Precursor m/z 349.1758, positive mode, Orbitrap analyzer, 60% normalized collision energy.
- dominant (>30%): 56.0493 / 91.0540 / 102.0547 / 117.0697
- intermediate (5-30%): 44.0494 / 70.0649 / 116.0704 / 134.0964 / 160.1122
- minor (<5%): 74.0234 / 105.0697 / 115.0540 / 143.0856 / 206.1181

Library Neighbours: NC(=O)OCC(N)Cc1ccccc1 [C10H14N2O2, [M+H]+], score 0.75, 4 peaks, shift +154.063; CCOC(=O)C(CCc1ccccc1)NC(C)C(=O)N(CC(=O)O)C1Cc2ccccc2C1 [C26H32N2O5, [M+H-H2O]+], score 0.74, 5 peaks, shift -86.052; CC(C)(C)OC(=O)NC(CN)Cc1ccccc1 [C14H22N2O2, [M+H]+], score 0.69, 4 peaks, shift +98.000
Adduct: [M+H]+
Formula: C18H24N2O5
Fragments: 160.1122 C11H14N+, 134.0964 C9H12N+, 117.0697 C9H9+, 102.0547 C4H8NO2+, 91.0540 C7H7+, 70.0649 C4H8N+, 56.0493 C3H6N+, 44.0494 C2H6N+
Diagnostic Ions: 91.0540 = benzyl/tropylium, 70.0649 = pyrrolinium (proline/pyrrolidine immonium)
Class: Carboxylic acids and derivatives / Amino acids, peptides, and analogues
Smiles: CC(NC(CCc1ccccc1)C(=O)O)C(=O)N1CCCC1C(=O)O
Name: Enalaprilat
